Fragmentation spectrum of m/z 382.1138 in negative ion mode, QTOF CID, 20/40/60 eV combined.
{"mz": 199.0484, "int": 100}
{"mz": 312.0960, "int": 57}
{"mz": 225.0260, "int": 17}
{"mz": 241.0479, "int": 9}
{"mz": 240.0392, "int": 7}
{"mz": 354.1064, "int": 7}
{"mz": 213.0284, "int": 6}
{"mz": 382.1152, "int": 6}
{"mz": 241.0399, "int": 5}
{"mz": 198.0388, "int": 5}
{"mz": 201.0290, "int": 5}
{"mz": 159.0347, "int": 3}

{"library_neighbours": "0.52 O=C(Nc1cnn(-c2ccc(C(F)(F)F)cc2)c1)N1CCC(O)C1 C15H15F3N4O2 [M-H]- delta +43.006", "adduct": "[M-H]-", "formula": "C16H16F3N5O3", "fragments": "240.0392 C10H5F3N3O-; 213.0284 C9H4F3N2O-; 201.0290 C8H4F3N2O-; 199.0484 C9H6F3N2-", "smiles": "CC(=O)Nc1ccc(C(F)(F)F)cc1NC(=O)c1cn(C2CCOC2)nn1", "name": "N-[2-acetamido-5-(trifluoromethyl)phenyl]-1-(oxolan-3-yl)-1H-1,2,3-triazole-4-carboxamide"}
